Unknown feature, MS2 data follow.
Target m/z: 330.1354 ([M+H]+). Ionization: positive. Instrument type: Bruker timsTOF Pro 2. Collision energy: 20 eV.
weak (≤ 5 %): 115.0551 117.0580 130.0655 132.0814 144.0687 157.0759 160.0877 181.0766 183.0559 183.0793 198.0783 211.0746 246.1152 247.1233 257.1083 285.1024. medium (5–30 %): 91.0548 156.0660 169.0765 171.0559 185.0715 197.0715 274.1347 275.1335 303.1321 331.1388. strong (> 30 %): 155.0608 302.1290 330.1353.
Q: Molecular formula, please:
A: C19H15N5O
Q: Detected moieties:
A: amide; benzene ring; pyridine
Q: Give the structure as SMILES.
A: O=C(Nc1cccc2cnccc12)c1cn(Cc2ccccc2)nn1
